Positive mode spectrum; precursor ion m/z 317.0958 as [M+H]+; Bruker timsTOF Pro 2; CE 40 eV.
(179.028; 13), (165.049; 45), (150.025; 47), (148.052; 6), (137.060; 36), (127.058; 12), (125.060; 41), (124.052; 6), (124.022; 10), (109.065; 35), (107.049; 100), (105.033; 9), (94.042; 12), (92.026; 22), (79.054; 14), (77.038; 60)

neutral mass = 316.0882
formula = C16H16N2O3S
rdbe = 10
smiles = CCc1cc(C#N)c(NC(=O)COc2cccc(OC)c2)s1
